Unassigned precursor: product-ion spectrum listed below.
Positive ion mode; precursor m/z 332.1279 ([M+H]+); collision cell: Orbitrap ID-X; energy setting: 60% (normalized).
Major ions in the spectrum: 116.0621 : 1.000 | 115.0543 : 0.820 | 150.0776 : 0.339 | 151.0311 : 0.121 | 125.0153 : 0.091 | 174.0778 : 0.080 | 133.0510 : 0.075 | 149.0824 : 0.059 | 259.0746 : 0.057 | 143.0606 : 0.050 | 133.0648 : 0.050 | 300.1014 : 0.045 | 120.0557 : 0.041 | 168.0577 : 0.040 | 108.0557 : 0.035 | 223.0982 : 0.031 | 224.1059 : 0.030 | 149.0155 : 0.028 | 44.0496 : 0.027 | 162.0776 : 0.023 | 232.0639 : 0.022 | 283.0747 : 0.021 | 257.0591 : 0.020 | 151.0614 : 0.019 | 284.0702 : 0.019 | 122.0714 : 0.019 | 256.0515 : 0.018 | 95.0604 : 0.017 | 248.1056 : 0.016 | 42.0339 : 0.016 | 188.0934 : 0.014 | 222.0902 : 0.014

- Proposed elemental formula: C16H18ClN5O
- Give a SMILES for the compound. COC(C)(CNc1ncnc2c1cnn2C)c1cccc(Cl)c1
